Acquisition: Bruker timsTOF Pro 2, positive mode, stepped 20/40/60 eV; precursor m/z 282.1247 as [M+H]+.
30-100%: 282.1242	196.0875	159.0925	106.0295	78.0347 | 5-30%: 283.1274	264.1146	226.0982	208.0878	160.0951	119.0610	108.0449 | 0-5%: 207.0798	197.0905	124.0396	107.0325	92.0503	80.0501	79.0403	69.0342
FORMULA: C16H15N3O2
SMILES: CC1CN(C(=O)c2cccnc2)c2ccccc2NC1=O
